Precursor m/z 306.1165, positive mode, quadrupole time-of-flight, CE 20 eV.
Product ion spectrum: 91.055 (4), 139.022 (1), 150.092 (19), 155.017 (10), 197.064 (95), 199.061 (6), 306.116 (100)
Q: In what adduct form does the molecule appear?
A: [M+H]+
Q: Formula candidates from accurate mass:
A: C8H21ClFN5O2S (+1.2 ppm), C16H19NO3S (+2.2 ppm), C13H18ClF2N3O (-4.7 ppm), C13H23NO3S2 (-8.9 ppm), C16H16FNO4 (+9.5 ppm); 37 CHNOPSFCl formulas within 10 ppm
Q: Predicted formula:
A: C16H19NO3S
Q: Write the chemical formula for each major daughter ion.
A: 197.064 C10H13O2S+; 155.017 C7H7O2S+; 150.092 C9H12NO+; 91.055 C7H7+
Q: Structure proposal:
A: Cc1cccc(S(=O)(=O)CCCn2ccc(C)cc2=O)c1
